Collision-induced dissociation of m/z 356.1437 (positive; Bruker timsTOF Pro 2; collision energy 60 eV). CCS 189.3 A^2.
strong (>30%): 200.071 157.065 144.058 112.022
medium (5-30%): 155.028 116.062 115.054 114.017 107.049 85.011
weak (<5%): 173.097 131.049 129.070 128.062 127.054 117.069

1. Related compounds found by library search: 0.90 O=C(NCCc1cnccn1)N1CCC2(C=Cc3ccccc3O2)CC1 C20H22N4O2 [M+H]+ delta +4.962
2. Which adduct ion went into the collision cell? [M+H]+
3. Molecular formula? C19H21N3O2S
4. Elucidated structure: O=C(NCCc1cscn1)N1CCC2(C=Cc3ccccc3O2)CC1
5. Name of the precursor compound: N-[2-(1,3-thiazol-4-yl)ethyl]spiro[chromene-2,4'-piperidine]-1'-carboxamide
